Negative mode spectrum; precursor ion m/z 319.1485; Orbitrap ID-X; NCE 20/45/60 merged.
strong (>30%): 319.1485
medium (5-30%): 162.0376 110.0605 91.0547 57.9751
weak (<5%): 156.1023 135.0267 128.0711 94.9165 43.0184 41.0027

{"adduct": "[M-H]-", "neutral_mass": "320.1558", "candidate_formulas": "C17H24N2O2S (-0.2 ppm), C16H26ClFO3 (+1.0 ppm), C15H26FO4P (+1.6 ppm), C14H25FN2O3S (-3.8 ppm), C19H25ClO2 (+4.6 ppm); 15 CHNOPSFCl formulas within 5 ppm", "formula": "C17H24N2O2S", "precursor_ion": "C17H23N2O2S-", "fragments": "162.0376 C9H8NS-, 156.1023 C8H14NO2-, 110.0605 C6H8NO-, 91.0547 C7H7-, 57.9751 CNS-", "smiles": "CCOC(=O)C1CCN(C(=S)NCCc2ccccc2)CC1", "name": "ethyl 1-[(2-phenylethyl)carbamothioyl]piperidine-4-carboxylate"}
